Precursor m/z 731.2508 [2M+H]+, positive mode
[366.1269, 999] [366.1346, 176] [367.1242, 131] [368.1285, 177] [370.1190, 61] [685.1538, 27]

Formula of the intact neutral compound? C17H23N3O2S2. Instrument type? Bruker timsTOF Pro 2. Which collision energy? 20 eV.
